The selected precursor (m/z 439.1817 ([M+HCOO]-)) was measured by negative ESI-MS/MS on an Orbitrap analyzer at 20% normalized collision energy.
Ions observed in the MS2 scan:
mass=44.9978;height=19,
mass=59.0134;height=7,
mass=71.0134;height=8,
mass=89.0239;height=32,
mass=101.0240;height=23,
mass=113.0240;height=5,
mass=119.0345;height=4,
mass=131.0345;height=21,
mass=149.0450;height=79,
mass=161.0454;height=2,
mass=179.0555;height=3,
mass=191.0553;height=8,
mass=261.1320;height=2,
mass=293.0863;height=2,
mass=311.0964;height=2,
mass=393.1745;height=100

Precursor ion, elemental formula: C18H31O12-. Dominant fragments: 393.1745 C17H29O10-; 149.0450 C5H9O5-; 89.0239 C3H5O3-. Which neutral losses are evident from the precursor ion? CH2O2 (formic acid from the adduct) to 393.1745. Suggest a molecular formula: C17H30O10. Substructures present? alcohol; glycoside. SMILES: OC1COC(OCC2OC(OCCC=CCC)C(O)C(O)C2O)C(O)C1O. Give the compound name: (Z)-3-Hexenylvicianoside.
